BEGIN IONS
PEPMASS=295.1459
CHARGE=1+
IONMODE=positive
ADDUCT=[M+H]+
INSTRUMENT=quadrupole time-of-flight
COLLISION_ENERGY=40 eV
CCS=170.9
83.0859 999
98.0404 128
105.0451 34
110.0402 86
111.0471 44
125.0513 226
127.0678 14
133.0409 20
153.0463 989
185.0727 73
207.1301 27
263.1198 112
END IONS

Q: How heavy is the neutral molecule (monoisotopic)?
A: 294.1380
Q: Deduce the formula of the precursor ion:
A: C15H20FN2O3+
Q: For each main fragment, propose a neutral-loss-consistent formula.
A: 263.1198 C14H16FN2O2+, 185.0727 C8H10FN2O2+, 153.0463 C7H6FN2O+, 125.0513 C6H6FN2+, 110.0402 C6H5FN+, 105.0451 C6H5N2+, 83.0859 C6H11+
Q: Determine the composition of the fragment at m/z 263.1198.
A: C14H16FN2O2+
Q: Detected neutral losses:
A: CH4O (methanol) to 263.1198
Q: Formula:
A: C15H19FN2O3
Q: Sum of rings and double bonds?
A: 7
Q: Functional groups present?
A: amide; methoxy; carbamate; benzene ring; aryl fluoride
Q: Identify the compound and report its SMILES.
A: COC(=O)Nc1cc(NC(=O)C2CCCCC2)ccc1F
